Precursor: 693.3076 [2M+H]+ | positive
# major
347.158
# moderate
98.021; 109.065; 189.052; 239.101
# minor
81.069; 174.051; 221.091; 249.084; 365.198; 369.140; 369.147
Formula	C16H21F3N2O3
Groups	alcohol; methoxy; urea; benzene ring; trifluoromethyl
Smiles	COc1ccc(C(NC(=O)NC2CCC(O)CC2)C(F)(F)F)cc1
Name	1-[(1r,4r)-4-hydroxycyclohexyl]-3-[2,2,2-trifluoro-1-(4-methoxyphenyl)ethyl]urea
Instrument	Bruker timsTOF Pro 2
Collision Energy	40 eV
Ccs	263.6
